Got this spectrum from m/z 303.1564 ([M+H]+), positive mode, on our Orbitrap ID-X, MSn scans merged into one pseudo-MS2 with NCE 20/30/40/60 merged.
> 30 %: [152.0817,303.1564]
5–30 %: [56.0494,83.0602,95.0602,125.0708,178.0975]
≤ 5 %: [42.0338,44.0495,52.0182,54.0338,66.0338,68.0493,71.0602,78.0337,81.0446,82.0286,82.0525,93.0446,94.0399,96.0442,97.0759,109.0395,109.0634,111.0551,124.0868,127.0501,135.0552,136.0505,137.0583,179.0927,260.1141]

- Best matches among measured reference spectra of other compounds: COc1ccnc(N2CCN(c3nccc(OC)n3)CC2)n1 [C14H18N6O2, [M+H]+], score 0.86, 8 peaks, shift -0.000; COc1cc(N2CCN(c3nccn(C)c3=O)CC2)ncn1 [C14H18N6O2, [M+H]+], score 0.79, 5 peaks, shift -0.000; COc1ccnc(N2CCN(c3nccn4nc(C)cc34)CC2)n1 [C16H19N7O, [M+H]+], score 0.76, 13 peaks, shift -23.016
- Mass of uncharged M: 302.1491
- What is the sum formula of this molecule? C14H18N6O2
- Determine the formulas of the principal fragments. 178.0975 C9H12N3O+; 152.0817 C7H10N3O+; 83.0602 C4H7N2+; 56.0494 C3H6N+; 42.0338 C2H4N+
- List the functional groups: methoxy, piperazine, pyrimidine
- Connectivity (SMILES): n1ccc(OC)nc1N1CCN(c2nccn(C)c2=O)CC1
- Compound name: 3-[4-(4-methoxypyrimidin-2-yl)piperazin-1-yl]-1-methyl-1,2-dihydropyrazin-2-one
